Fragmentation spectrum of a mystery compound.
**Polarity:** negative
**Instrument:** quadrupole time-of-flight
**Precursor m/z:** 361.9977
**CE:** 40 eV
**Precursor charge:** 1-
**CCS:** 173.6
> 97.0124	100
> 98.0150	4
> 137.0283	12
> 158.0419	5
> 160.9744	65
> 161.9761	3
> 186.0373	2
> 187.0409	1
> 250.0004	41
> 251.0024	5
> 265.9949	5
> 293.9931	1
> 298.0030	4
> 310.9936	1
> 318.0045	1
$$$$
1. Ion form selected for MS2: [M-H]-
2. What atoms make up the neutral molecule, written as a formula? C13H11F2NO5S2
3. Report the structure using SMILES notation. Cc1ccc(S(=O)(=O)Nc2ccc(OC(F)F)c(C(=O)O)c2)s1
4. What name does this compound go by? 2-(difluoromethoxy)-5-(5-methylthiophene-2-sulfonamido)benzoic acid
